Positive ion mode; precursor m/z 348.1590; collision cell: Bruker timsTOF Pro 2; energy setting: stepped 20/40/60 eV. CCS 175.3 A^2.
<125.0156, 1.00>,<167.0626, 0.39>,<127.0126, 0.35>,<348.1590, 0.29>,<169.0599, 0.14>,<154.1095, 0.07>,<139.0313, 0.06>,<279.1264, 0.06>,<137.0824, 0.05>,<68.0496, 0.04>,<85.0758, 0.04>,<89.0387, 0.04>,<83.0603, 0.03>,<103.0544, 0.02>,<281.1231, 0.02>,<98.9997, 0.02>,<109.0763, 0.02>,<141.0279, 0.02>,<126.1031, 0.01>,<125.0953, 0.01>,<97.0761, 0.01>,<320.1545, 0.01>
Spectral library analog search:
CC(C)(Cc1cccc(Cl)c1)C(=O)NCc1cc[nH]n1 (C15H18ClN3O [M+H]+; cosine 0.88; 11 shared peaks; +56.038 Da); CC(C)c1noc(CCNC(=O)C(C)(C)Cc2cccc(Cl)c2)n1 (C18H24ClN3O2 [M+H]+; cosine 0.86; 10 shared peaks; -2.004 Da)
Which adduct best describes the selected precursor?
[M+H]+
Provide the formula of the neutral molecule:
C17H22ClN5O
Structural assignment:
CC(C)(Cc1cccc(Cl)c1)C(=O)N1CC(N)C(n2ccnn2)C1
Identify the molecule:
1-[(3R,4S)-3-amino-4-(1H-1,2,3-triazol-1-yl)pyrrolidin-1-yl]-3-(3-chlorophenyl)-2,2-dimethylpropan-1-one
